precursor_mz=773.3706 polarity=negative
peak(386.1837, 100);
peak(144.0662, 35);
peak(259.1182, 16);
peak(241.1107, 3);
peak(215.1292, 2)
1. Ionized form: [2M-H]-
2. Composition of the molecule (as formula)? C19H25N5O4
3. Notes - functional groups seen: carboxylic acid; amide; morpholine; pyrazole; pyrimidine
4. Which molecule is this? 2-(4-{2-[1-(4,6-dimethylpyrimidin-2-yl)-3,5-dimethyl-1H-pyrazol-4-yl]acetyl}morpholin-2-yl)acetic acid
5. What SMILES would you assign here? Cc1cc(C)nc(-n2nc(C)c(CC(=O)N3CCOC(CC(=O)O)C3)c2C)n1
6. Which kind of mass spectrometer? Bruker timsTOF Pro 2
7. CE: 40 eV
8. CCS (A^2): 275.6
